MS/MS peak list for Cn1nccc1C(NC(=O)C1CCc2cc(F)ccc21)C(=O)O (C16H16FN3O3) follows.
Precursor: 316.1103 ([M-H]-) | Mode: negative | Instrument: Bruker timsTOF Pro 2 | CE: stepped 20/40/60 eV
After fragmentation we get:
- tall [> 30 %]: 272.1195 [C15H15FN3O-]
- medium [5–30 %]: 273.1160
- short [≤ 5 %]: 133.0450 [C9H6F-]
